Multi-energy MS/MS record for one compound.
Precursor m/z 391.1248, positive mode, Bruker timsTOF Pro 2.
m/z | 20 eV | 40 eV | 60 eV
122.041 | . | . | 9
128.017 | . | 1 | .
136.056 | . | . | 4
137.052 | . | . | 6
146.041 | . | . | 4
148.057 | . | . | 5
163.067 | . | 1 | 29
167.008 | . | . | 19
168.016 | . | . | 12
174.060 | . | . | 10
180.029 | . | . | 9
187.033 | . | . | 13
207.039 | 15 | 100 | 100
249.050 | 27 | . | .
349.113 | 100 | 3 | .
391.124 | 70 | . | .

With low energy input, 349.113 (C16H18FN4O2S+) is the prominent product ion; with high energy input, 207.039 (C10H8FN2S+) is.
1. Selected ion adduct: [M+H]+
2. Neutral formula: C18H19FN4O3S
3. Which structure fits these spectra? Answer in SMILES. CC(=O)N(c1nc(Cn2c(C(C)(C)C)noc2=O)cs1)c1ccccc1F
